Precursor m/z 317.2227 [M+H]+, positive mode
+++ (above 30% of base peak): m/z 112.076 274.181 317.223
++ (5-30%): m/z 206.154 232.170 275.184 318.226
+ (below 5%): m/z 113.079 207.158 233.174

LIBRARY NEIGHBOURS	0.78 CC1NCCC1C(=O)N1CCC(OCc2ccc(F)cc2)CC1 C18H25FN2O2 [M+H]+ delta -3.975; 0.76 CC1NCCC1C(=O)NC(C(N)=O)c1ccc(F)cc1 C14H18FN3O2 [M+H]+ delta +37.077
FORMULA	C19H28N2O2
FRAGMENTS	274.181 C17H24NO2+; 206.154 C13H20NO+; 112.076 C6H10NO+
RDBE	7
SMILES	COc1cccc(CC2CCN(C(=O)C3CCNC3C)CC2)c1
INSTRUMENT	Bruker timsTOF Pro 2
COLLISION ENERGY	20 eV
CCS	186.8
